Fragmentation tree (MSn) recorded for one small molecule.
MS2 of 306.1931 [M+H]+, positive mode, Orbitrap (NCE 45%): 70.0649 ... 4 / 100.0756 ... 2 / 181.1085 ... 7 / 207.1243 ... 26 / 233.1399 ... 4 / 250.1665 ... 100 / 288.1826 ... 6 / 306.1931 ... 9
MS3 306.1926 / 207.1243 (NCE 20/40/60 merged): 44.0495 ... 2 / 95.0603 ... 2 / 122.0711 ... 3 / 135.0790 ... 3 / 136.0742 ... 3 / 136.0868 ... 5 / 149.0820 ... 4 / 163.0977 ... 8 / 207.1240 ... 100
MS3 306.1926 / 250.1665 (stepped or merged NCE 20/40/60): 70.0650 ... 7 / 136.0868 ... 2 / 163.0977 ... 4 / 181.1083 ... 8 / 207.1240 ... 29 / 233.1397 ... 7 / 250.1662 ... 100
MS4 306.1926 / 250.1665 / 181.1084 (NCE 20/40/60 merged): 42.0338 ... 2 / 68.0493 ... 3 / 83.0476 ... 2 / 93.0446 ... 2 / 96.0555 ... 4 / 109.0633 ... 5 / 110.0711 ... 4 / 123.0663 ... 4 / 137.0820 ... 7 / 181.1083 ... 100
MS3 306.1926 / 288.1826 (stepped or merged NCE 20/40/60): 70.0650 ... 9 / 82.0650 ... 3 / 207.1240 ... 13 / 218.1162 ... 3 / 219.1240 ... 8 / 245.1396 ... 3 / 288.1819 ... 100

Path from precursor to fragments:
C15H24N5O2+, minus C5H9NO gives C10H15N4O+
C15H24N5O2+, minus C3H4O gives C12H20N5O+, minus C4H7N gives C8H13N4O+
C15H24N5O2+, minus H2O gives C15H22N5O+
Q: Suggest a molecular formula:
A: C15H23N5O2
Q: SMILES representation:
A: CCC(=O)N1CCN(c2cc(N3CCOCC3)cnn2)CC1
